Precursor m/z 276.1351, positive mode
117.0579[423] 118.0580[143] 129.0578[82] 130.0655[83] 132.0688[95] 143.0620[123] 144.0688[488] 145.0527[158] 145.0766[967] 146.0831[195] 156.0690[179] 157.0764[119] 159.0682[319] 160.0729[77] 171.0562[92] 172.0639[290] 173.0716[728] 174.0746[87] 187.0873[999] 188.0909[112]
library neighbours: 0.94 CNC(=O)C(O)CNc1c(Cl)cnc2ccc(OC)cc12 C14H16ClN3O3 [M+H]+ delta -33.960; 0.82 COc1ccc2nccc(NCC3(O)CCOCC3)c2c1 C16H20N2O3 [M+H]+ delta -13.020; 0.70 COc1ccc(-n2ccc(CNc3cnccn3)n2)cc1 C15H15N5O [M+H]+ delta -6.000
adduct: [M+H]+
candidate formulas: C6H19ClFN7O2 (+2.0 ppm), C12H22NO4P (-3.0 ppm), C14H17N3O3 (+3.0 ppm), C11H21ClF3NO (+5.3 ppm), C9H18ClN7O (+6.1 ppm); 17 CHNOPSFCl formulas within 10 ppm
formula: C14H17N3O3
fragments: 187.0873 C11H11N2O+, 173.0716 C10H9N2O+, 145.0766 C9H9N2+
groups: amide; alcohol; methoxy; benzene ring; pyridine
smiles: O=C(NC)C(O)CNc1ccnc2ccc(OC)cc12
instrument: Bruker timsTOF Pro 2
collision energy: 60 eV
ccs: 162.0
